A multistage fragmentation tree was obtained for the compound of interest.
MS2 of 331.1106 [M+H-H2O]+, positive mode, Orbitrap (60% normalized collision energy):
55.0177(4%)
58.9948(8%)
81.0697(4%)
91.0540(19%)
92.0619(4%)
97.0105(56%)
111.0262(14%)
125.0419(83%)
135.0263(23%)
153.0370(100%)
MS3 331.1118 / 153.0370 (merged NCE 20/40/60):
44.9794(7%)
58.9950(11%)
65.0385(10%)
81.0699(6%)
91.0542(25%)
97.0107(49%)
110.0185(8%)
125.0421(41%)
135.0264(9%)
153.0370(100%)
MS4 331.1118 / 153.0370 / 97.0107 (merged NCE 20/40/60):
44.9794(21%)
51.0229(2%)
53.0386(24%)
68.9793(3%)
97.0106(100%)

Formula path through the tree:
C17H19N2O3S+, minus C9H10N2O2 gives C8H9OS+, minus C3H4O gives C5H5S+
Question: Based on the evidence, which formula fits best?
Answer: C17H20N2O4S
Question: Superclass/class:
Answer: Thiophene carboxylic acids and derivatives
Question: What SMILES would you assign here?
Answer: N(NC(=O)c1csc(C)c1CC)C(=O)C1C2C=CC(C2)C1C(=O)O
